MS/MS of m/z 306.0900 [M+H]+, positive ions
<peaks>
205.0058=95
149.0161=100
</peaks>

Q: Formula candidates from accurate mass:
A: C16H16ClNO3 (+2.8 ppm), C8H20ClN3O5S (+4.9 ppm), C8H21Cl2N5OS (-5.5 ppm); 54 CHNOPSFCl formulas within 10 ppm
Q: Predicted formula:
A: C16H16ClNO3
Q: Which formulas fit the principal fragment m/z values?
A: 205.0058 C11H6ClO2+; 149.0161 C9H6Cl+
Q: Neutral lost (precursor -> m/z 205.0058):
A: C5H11NO
Q: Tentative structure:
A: O=C(c1ccc(-c2ccccc2Cl)o1)N1CCCC(O)C1
Q: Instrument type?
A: Bruker timsTOF Pro 2
Q: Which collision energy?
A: 40 eV
Q: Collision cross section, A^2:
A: 168.2
